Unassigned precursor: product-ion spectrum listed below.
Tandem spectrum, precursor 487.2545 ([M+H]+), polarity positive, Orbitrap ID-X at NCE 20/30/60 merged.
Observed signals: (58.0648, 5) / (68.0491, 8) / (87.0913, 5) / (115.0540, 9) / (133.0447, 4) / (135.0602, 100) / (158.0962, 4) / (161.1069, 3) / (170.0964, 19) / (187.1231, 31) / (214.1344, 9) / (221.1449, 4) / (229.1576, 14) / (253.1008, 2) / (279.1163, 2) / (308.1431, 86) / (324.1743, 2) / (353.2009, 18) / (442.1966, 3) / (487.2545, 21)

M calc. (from [M+H]+): 487.2545 - 1.0073 = 486.2472 Da
Mass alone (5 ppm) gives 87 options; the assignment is C26H35FN4O2S, error +1.5 ppm, RDBE 11.
Interpreting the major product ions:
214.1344 C13H16N3+, loss of C13H20FNO2S
187.1231 C12H15N2+, loss of C14H21FN2O2S
170.0964 C12H12N+, loss of C14H24FN3O2S
135.0602 C9H8F+, loss of C17H28N4O2S
115.0540 C9H7+, loss of C17H29FN4O2S
68.0491 C4H6N+, loss of C22H30FN3O2S
58.0648 C3H8N+, loss of C23H28FN3O2S
Answer: C26H35FN4O2S, CN(C)C1CN(C2CCc3cccc(F)c32)CC1c1ccc(N2CCN(S(C)(=O)=O)CC2)cc1
